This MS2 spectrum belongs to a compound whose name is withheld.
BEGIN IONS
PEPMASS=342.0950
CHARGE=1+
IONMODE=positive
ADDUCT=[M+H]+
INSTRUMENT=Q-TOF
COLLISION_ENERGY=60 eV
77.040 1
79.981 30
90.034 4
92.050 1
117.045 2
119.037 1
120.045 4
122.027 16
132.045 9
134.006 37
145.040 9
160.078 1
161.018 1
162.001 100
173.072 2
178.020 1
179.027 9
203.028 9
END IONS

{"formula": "C14H19N3O3S2", "smiles": "CC(C)n1c(SCCCS(N)(=O)=O)nc2ccccc2c1=O", "name": "3-{[4-oxo-3-(propan-2-yl)-3,4-dihydroquinazolin-2-yl]sulfanyl}propane-1-sulfonamide"}
